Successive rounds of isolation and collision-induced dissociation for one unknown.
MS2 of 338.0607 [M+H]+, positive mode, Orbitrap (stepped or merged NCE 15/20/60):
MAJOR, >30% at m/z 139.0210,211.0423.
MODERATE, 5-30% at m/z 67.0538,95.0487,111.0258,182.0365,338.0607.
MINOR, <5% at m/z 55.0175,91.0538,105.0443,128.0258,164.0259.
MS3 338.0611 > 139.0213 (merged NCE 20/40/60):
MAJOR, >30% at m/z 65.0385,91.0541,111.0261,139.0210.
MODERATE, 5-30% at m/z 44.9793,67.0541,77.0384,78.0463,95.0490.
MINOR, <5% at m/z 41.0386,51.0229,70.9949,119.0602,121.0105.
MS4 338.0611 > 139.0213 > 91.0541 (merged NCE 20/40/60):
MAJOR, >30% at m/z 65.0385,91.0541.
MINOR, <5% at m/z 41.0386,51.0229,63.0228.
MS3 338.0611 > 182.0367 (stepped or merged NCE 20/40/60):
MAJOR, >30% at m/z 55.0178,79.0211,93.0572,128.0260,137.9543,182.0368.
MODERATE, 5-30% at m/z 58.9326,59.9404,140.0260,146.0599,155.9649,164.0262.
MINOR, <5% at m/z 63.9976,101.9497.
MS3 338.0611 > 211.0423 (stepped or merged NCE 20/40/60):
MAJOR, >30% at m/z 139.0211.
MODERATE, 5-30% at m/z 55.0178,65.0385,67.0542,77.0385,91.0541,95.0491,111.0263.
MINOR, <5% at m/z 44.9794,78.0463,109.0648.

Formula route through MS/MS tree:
C16H17ClNO3S+ -(C9H10ClNO2)-> C7H7OS+ -(OS)-> C7H7+
C16H17ClNO3S+ -(C7H8O2S)-> C9H9ClNO+
C16H17ClNO3S+ -(C6H6ClN)-> C10H11O3S+
- Elemental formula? C16H16ClNO3S
- Resolved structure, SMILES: Cc1ccc(S(=O)(=O)CCC(=O)Nc2ccc(Cl)cc2)cc1
